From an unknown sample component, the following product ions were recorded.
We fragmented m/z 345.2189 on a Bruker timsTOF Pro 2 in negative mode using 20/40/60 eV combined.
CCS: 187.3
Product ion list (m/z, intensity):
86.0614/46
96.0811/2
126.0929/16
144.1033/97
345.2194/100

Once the [M-H]- adduct is accounted for, M = 345.2189 + 1.0073 = 346.2262 Da.
19 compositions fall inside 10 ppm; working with C20H30N2O3 (+1.5 ppm; RDBE 7).
Sub-formulas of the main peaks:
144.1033 C7H14NO2-, loss of C13H15NO
126.0929 C7H12NO-, loss of C13H17NO2
86.0614 C4H8NO-, loss of C16H21NO2
Substructures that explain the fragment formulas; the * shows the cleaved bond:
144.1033 *N(C)CC1(O)CCOCC1
126.0929 *N(C)CC1(*)CCOCC1
With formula C20H30N2O3, the structure that explains the spectrum is CN(CC1(O)CCOCC1)C(=O)NCC1(C)CCCc2ccccc21.
